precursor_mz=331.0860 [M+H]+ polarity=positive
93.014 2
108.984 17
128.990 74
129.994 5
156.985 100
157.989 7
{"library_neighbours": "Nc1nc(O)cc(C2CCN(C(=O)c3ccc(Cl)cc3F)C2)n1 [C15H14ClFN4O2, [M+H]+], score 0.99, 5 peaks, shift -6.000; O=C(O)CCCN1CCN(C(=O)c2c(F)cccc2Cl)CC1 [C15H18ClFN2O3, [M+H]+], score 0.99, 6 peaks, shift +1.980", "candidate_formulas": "C14H16ClFN2O4 (+1.4 ppm), C10H18O12 (-3.3 ppm), C15H14F4N2S (-8.1 ppm); 80 CHNOPSFCl formulas within 10 ppm", "formula": "C14H16ClFN2O4", "precursor_ion": "C14H17ClFN2O4+", "fragments": "156.985 C7H3ClFO+; 128.990 C6H3ClF+; 108.984 C6H2Cl+", "name": "2-{[(4R)-1-(4-chloro-2-fluorobenzoyl)-4-hydroxypyrrolidin-3-yl](methyl)amino}acetic acid", "smiles": "CN(CC(=O)O)C1CN(C(=O)c2ccc(Cl)cc2F)CC1O", "instrument": "Bruker timsTOF Pro 2", "collision_energy": "60 eV", "ccs": "175.1"}
